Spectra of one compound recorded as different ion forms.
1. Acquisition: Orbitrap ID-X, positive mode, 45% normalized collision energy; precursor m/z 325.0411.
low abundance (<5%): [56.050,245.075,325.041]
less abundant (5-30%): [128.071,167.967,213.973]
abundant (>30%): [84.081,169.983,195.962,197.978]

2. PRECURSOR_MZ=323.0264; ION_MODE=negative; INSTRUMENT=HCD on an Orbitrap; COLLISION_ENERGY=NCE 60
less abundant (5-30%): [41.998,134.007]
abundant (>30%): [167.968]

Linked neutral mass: 324.0338 from 325.0411 as [M+H]+, 324.0337 from 323.0264 as [M-H]-
Formula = C14H13ClN2O3S
Fragments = from the [M-H]- precursor, 167.968 C7H3ClNS-; 134.007 C7H4NS-; 41.998 CNO-
Smiles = c1ccnc2sc(C(=O)N3CCCCC3C(=O)O)c(Cl)c12
